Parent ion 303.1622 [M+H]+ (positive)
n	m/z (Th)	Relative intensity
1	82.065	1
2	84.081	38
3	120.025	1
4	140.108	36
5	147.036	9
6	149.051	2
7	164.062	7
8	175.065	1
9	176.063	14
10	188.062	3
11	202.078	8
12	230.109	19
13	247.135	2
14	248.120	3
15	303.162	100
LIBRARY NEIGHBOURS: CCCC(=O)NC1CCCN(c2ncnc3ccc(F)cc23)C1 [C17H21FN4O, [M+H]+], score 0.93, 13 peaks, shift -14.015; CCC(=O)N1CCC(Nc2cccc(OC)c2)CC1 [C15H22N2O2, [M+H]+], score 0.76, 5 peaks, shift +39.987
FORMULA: C16H19FN4O
PRECURSOR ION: C16H20FN4O+
DIAGNOSTIC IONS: 84.081 = tetrahydropyridinium (piperidine type)
SMILES: CCC(=O)NC1CCCN(c2ncnc3ccc(F)cc23)C1
INSTRUMENT: Bruker timsTOF Pro 2
COLLISION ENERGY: stepped 20/40/60 eV
CCS: 167.3
